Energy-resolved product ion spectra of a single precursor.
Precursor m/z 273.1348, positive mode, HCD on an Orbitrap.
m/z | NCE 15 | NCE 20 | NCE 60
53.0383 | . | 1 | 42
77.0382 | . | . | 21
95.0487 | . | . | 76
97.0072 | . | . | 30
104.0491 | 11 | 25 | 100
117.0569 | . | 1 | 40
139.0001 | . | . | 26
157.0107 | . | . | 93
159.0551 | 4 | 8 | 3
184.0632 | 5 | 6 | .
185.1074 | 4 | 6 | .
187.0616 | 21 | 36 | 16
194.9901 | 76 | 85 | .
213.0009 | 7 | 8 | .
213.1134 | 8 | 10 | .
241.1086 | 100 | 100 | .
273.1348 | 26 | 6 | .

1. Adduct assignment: [M+H]+
2. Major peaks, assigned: 241.1086 C13H13N4O+; 213.1134 C12H13N4+; 187.0616 C9H7N4O+; 95.0487 C6H7O+; 77.0382 C6H5+; 53.0383 C4H5+
3. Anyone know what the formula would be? C14H16N4O2
4. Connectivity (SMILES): COC(C(=O)Nc1cn(-c2ccccc2)nn1)C1CC1
